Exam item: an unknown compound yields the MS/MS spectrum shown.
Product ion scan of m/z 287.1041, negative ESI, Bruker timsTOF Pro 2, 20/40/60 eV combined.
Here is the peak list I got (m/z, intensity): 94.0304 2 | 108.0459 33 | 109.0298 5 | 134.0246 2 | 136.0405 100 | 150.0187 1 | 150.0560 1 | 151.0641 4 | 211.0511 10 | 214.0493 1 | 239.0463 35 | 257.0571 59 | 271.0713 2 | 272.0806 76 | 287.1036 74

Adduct [M-H]- -> M = 287.1041 + 1.0073 = 288.1114 Da
Considering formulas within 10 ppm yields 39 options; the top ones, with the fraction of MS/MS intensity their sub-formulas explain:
C8H16N8O2S -1.1 ppm, 85%
C15H16N2O4 +1.3 ppm, 88%
C13H18F2N2OS +2.0 ppm, 61%
C9H17N6O3P +4.9 ppm, 59%
C8H13FN8O3 +6.6 ppm, 59%
Record: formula C15H16N2O4; mass accuracy +1.3 ppm; RDBE 9; chosen by fragment support.
Fragments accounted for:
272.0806 C14H12N2O4-, loss of a methyl radical (CH3)
257.0571 C13H9N2O4-, loss of C2H6
239.0463 C13H7N2O3-, loss of C2H8O
211.0511 C12H7N2O2-, loss of C3H8O2
108.0459 C6H6NO-, loss of C9H9NO3
Fragment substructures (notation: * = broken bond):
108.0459 *C(=O)c1cccnc1*
Answer: C15H16N2O4, COc1cc(C)c(NC(=O)c2cccnc2O)cc1OC
